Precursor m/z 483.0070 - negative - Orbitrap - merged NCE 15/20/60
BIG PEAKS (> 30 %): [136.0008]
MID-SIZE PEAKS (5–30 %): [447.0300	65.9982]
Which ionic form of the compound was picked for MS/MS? [M+Cl]-
Candidate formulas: C17H15F3N2O5S2 (+0.3 ppm), C15H10ClFN10O2S (-1.2 ppm), C20H6F2N6O5 (+1.8 ppm), C16H11ClFN8O3P (+2.6 ppm); 207 CHNOPSFCl formulas within 5 ppm
Proposed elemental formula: C17H15F3N2O5S2
State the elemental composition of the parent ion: C17H15ClF3N2O5S2-
Assigned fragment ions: 447.0300 C17H14F3N2O5S2-; 65.9982 C3NO-
What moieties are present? methoxy; aniline nitrogen; sulfonamide; benzene ring; thiophene; trifluoromethyl
What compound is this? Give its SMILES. COc1ccc(NS(=O)(=O)c2cc(-c3cc(C(F)(F)F)on3)sc2C)cc1OC
What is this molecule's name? N-(3,4-dimethoxyphenyl)-2-methyl-5-[5-(trifluoromethyl)-1,2-oxazol-3-yl]thiophene-3-sulfonamide
